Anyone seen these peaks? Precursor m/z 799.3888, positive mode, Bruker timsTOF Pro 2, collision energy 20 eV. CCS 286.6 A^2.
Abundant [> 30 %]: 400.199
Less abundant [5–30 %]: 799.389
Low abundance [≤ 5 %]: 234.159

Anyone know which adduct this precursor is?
[2M+H]+
Molecular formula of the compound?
C20H25N5O4
Tentative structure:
N(CC1CC(=O)N(C(C)(C)C)C1c1cnn(C)c1)C(=O)c1cncc(C(=O)O)c1
